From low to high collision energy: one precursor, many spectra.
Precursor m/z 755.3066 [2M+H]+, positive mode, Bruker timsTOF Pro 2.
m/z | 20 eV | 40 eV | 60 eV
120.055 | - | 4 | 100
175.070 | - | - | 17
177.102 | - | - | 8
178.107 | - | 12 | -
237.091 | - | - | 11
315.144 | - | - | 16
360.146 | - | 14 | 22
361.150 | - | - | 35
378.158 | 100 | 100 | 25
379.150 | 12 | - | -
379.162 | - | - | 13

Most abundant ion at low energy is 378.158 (C20H20N5O3+); at high energy it is 120.055 (C6H6N3+).
1. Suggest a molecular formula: C20H19N5O3
2. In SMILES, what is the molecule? c12ccc(NC(=O)CCc3nc(-c4ccccn4)no3)cc1CCCC(=O)N2
